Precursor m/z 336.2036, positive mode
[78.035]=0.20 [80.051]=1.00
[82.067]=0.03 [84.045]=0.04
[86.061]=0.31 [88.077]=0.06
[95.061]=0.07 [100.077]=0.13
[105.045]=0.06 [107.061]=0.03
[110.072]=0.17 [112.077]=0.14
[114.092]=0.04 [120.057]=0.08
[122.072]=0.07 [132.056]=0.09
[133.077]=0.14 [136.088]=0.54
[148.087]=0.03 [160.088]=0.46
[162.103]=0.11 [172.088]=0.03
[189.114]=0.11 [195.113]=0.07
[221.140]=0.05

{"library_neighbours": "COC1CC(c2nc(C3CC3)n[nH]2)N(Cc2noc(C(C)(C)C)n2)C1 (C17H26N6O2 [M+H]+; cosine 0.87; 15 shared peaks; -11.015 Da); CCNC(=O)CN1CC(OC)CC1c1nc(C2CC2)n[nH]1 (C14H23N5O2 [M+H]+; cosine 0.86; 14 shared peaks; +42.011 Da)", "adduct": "[M+H]+", "candidate_formulas": "C16H25N5O3 (+1.7 ppm), C14H30N3O4P (-3.2 ppm), C14H22FN9 (-5.7 ppm), C16H28ClF2N3 (+7.0 ppm); 18 CHNOPSFCl formulas within 10 ppm", "formula": "C16H25N5O3", "diagnostic_ions": "100.077 = methylene-morpholinium", "groups": "amide, methoxy, tertiary amine, morpholine, pyrrolidine", "smiles": "COC1CC(c2nc(C3CC3)n[nH]2)N(CC(=O)N2CCOCC2)C1", "instrument": "Bruker timsTOF Pro 2", "collision_energy": "60 eV", "ccs": "183.9"}
